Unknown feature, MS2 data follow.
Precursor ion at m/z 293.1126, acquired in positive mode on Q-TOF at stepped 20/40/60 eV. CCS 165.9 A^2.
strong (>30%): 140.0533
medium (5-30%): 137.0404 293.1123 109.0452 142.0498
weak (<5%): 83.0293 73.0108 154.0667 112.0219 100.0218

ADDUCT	[M+H]+
FORMULA	C15H17FN2OS
NAME	2-fluoro-5-methyl-N-[2-(4-methyl-1,3-thiazol-2-yl)propyl]benzamide
SMILES	Cc1ccc(F)c(C(=O)NCC(C)c2nc(C)cs2)c1
